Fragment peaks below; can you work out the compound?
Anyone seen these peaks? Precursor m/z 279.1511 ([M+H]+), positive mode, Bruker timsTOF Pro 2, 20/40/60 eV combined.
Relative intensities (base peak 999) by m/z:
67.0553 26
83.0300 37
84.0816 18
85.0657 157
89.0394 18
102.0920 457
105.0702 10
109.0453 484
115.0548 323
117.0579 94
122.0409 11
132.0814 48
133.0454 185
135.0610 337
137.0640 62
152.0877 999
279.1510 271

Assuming [M+H]+, what neutral mass results? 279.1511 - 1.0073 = 278.1438 Da.
Only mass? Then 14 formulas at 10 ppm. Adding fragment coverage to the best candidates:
C8H19FN8S +0.3 ppm, 31%
C15H19FN2O2 +2.8 ppm, 93%
C8H16F2N8O +8.3 ppm, 92%
Taking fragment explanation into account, C15H19FN2O2 ranks highest (+2.8 ppm; RDBE 7).
The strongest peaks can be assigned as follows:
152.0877 C9H11FN+, loss of C6H9NO2
137.0640 C8H8FN+, loss of C7H12NO2
135.0610 C9H8F+, loss of C6H12N2O2
133.0454 C9H6F+, loss of C6H14N2O2
117.0579 C8H7N+, loss of C7H13FNO2
109.0453 C7H6F+, loss of C8H14N2O2; fluorobenzyl
102.0920 C5H12NO+, loss of C10H8FNO
85.0657 C5H9O+, loss of C10H11FN2O
Interpreted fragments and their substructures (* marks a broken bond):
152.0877 *NC1CC1c1ccccc1F
135.0610 *C1CC1c1ccccc1F
133.0454 *C1CC1c1ccccc1F
109.0453 *C(*)c1ccccc1F
These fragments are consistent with 3-[(1RS,2SR)-2-(2-fluorophenyl)cyclopropyl]-1-[(3S)-oxan-3-yl]urea, C15H19FN2O2 (O=C(NC1CCCOC1)NC1CC1c1ccccc1F).
